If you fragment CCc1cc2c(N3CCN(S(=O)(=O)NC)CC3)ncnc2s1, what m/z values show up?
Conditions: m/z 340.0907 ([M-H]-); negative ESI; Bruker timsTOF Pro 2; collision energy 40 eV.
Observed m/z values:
93.9965 / 0.06 (CH4NO2S-), 135.0236 / 0.03 (C3H7N2O2S-), 162.0140 / 0.04 (C7H4N3S-), 163.0203 / 0.06, 177.0492 / 0.20 (C9H9N2S-), 178.0441 / 1.00 (C8H8N3S-), 189.0360 / 0.03, 192.0600 / 0.06 (C9H10N3S-), 204.0602 / 0.60 (C10H10N3S-), 247.1019 / 0.59 (C12H15N4S-)
Collision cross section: 184.2
